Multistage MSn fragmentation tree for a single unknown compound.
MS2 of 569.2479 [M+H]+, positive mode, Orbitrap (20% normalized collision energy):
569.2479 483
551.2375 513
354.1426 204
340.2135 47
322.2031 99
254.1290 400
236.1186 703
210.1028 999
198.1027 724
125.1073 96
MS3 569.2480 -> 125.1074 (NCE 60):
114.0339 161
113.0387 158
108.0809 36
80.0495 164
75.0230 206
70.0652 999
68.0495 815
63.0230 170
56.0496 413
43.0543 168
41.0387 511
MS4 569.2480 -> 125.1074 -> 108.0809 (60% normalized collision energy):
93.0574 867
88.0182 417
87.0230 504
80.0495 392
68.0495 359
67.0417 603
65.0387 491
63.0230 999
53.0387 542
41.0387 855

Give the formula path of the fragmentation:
C29H32F3N6O3+ -(C22H19F3N4O3)-> C7H13N2+ -(H3N)-> C7H10N+
formula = C29H31F3N6O3
class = Benzene and substituted derivatives / Benzoic acids and derivatives
smiles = O=C(NCC(=O)N1CCC(NC2CCC(O)(c3ccc(-c4ncccn4)cn3)CC2)C1)c1cccc(C(F)(F)F)c1
